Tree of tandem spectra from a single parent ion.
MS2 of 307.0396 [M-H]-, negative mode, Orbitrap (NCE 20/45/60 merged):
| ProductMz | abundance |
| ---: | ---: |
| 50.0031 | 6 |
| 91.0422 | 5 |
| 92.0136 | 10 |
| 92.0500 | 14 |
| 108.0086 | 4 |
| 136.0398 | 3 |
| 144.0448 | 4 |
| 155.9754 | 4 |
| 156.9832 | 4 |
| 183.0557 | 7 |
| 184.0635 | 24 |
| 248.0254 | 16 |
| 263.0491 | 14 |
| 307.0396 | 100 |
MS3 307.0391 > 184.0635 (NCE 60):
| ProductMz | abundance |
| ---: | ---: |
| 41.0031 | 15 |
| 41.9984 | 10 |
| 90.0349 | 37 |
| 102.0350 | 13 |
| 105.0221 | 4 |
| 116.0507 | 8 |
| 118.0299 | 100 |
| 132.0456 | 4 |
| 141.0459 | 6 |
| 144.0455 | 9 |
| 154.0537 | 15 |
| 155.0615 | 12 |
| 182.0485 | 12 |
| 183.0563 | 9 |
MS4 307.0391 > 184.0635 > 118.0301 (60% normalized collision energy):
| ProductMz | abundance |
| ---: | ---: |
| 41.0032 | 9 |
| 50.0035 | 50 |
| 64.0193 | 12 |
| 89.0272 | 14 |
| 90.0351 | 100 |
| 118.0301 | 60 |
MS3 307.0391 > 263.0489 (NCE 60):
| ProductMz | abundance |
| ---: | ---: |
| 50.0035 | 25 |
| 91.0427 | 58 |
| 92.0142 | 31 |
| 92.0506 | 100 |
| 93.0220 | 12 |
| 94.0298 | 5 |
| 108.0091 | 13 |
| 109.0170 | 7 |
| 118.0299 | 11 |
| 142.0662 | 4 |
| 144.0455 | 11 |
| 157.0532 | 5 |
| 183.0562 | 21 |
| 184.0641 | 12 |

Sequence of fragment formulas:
C13H11N2O5S- -(CO2)-> C12H11N2O3S-
- Which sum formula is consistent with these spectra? C13H12N2O5S
- Write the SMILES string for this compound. COc1ccc(S(=O)(=O)Nc2ccc(C(=O)O)cc2)cn1
